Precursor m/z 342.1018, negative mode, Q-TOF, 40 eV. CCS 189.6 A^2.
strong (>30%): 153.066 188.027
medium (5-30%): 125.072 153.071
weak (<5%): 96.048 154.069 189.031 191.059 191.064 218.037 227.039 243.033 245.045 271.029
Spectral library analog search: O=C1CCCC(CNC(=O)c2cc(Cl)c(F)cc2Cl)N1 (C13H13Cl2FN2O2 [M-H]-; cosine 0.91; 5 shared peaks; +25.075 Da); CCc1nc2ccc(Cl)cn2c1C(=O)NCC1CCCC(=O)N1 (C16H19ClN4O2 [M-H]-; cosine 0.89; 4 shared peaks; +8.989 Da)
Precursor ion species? [M-H]-
Determine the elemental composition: C18H18ClN3O2
Which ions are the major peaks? 188.027 C11H7ClN-; 153.066 C7H9N2O2-; 125.072 C6H9N2O-
Tentative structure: O=C(CNC(=O)c1cncc(-c2ccc(Cl)cc2)c1)NCC1CC1
